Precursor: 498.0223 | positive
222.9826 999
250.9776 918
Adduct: [M+H]+
Formula: C19H17Cl2N5O3S2
Smiles: CS(=O)(=O)N1CCC(c2nnc3sc(-c4ccc(-c5ccc(Cl)cc5Cl)o4)nn23)CC1
Instrument: Orbitrap ID-X
Collision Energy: 60% (normalized)
